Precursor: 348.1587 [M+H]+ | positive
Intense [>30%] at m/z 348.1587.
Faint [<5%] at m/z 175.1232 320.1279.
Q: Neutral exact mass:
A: 347.1513
Q: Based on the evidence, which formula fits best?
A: C17H22ClN5O
Q: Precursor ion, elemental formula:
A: C17H23ClN5O+
Q: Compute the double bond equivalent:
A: 9
Q: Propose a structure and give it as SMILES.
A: CCOc1nc(NCc2cc(C)nc(N3CCCC3)c2)ncc1Cl
Q: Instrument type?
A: Orbitrap ID-X
Q: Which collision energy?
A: NCE 20%
